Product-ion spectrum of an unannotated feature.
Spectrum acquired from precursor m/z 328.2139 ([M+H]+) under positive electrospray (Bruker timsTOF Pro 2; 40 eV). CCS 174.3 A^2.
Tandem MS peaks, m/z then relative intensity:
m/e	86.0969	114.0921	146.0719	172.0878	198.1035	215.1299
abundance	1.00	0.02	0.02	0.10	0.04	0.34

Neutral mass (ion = [M+H]+): 328.2139 - 1.0073 = 327.2066 Da.
Q: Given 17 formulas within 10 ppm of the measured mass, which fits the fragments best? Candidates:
C15H26FN5O2 -1.3 ppm, 100%
C18H25N5O +2.2 ppm, 100%
C16H30N3O2P -2.9 ppm, 99%
Coverage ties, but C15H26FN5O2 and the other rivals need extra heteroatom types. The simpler C18H25N5O is right (+2.2 ppm; RDBE 9).
Fragment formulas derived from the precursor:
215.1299 C12H15N4+, loss of C6H11NO
198.1035 C12H12N3+, loss of C6H14N2O
172.0878 C10H10N3+, loss of C8H16N2O
86.0969 C5H12N+, loss of C13H14N4O
Portions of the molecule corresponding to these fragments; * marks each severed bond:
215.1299 *N1CCN(c2nncc3ccccc23)CC1
198.1035 *CCN(CC*)c1nncc2ccccc12
86.0969 *CN(C)C(C)C
Best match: 2-[methyl(propan-2-yl)amino]-1-[4-(phthalazin-1-yl)piperazin-1-yl]ethan-1-one (C18H25N5O), SMILES CC(C)N(C)CC(=O)N1CCN(c2nncc3ccccc23)CC1
